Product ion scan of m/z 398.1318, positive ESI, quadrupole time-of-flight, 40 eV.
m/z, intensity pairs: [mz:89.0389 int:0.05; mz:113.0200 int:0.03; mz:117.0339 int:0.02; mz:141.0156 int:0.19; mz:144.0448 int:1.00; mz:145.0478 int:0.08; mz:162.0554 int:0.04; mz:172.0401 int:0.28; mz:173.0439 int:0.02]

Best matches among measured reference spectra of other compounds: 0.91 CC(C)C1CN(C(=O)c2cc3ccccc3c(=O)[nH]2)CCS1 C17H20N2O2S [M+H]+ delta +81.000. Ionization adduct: [M+H]+. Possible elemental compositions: C9H20F4N7O4P (-1.3 ppm), C21H17F2N3O3 (+1.8 ppm), C10H23ClF3N7O2S (-7.4 ppm); 151 CHNOPSFCl formulas within 10 ppm. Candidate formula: C21H17F2N3O3. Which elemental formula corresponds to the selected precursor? C21H18F2N3O3+. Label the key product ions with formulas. 144.0448 C9H6NO+, 141.0156 C7H3F2O+. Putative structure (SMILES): O=C(c1ccc(F)c(F)c1)N1CCN(C(=O)c2cc3ccccc3c(=O)[nH]2)CC1. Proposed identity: 3-[4-(3,4-difluorobenzoyl)piperazine-1-carbonyl]-1,2-dihydroisoquinolin-1-one.
